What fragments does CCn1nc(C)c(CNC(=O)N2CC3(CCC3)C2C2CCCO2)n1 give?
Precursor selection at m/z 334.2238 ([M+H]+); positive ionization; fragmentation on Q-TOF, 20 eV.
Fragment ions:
major, 30-100%: 124.0875 [C6H10N3+], 168.1389 [C10H18NO+], 334.2239 [C17H28N5O2+] | moderate, 5-30%: 141.1140 [C6H13N4+], 150.1282 [C10H16N+], 151.1129 [C10H15O+], 167.0934 [C7H11N4O+], 194.1185 [C11H16NO2+], 291.2186 | minor, 0-5%: 71.0501 [C4H7O+], 81.0708 [C6H9+], 109.0653 [C7H9O+], 133.1018 [C10H13+], 166.1230 [C10H16NO+], 196.1198 [C8H14N5O+], 264.1825 [C13H22N5O+]
Ion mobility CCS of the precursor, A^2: 183.2
